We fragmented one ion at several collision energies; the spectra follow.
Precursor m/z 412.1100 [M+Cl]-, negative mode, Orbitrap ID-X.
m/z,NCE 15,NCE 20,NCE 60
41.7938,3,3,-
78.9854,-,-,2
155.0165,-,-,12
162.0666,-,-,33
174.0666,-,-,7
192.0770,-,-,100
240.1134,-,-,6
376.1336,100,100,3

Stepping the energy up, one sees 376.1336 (C18H22N3O4S-) lose its lead to 192.0770 (C9H10N3O2-).
- Which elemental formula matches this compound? C18H23N3O4S
- Enter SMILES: CCc1ccc(S(C)(=O)=O)cc1C(=O)Nc1cc(C2CCOCC2)[nH]n1
